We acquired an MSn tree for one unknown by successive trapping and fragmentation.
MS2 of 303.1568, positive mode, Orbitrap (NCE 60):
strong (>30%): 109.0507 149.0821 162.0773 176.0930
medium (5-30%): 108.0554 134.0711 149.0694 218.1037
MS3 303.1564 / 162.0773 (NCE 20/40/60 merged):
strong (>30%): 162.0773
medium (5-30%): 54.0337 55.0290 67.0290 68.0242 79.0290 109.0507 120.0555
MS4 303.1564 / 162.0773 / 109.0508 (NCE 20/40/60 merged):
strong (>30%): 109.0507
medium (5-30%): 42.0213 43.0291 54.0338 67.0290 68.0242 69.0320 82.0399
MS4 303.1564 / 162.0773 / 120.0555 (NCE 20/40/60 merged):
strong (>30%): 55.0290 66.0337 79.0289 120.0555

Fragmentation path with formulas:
C14H19N6O2+, minus C7H11NO2 gives C7H8N5+, minus C3H3N gives C4H5N4+
C14H19N6O2+, minus C7H11NO2 gives C7H8N5+, minus CH2N2 gives C6H6N3+
ADDUCT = [M+H]+
FORMULA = C14H18N6O2
SMILES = n12ncnc1nc(C)cc2N1CCOC(C(=O)NC2CC2)C1
